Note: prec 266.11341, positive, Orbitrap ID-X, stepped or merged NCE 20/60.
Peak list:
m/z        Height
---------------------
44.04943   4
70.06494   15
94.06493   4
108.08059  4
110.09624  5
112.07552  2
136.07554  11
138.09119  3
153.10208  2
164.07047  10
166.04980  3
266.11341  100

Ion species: [M+H]+. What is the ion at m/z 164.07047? C9H10NO2+. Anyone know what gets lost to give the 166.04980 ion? C4H8N2O. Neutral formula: C12H15N3O4. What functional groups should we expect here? imide, tertiary amine, piperidine. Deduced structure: CN1CCC2(CC1)C1C(=O)NC(=O)C2C(=O)NC1=O.
